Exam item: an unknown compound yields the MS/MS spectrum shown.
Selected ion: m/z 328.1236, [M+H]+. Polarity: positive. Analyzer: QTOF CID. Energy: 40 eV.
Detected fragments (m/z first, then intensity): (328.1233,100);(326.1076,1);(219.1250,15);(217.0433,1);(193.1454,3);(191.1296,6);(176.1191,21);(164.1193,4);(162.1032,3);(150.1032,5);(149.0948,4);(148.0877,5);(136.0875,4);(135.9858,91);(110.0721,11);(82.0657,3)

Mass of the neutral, [M+H]+ basis: 328.1236 - 1.0073 = 327.1163 Da
formula_candidates=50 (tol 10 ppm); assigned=C16H17N5OS; error=+2.9 ppm; rdbe=11
So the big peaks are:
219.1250 C11H15N4O+, loss of C5H3NS
191.1296 C10H15N4+, loss of C6H3NOS
176.1191 C10H14N3+, loss of C6H4N2OS
150.1032 C8H12N3+, loss of C8H6N2OS
148.0877 C8H10N3+, loss of C8H8N2OS
135.9858 C6H2NOS+, loss of C10H16N4
110.0721 C5H8N3+, loss of C11H10N2OS
The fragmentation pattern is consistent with N#Cc1ccsc1C(=O)N1CCC(c2nnc3n2CCC3)CC1, formula C16H17N5OS.
